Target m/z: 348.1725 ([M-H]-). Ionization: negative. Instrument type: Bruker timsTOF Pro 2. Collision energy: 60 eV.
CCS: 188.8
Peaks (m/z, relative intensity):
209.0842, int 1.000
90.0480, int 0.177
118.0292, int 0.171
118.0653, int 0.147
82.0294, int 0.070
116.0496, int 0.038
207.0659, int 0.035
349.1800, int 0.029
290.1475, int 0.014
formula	C21H23N3O2
smiles	O=C(Nc1ccccc1)c1cccc(CN2CCC3C(=O)NCC3C2)c1
